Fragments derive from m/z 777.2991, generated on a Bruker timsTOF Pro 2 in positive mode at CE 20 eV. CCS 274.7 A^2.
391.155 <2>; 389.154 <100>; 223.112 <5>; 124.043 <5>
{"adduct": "[2M+H]+", "formula": "C20H24N2O4S", "precursor_ion": "C40H49N4O8S2+", "fragments": "223.112 C16H15O+; 124.043 C3H10NO2S+", "groups": "sulfone, urea, benzene ring", "smiles": "CC1Cc2cc(-c3ccc(CNC(=O)NCCS(C)(=O)=O)cc3)ccc2O1"}
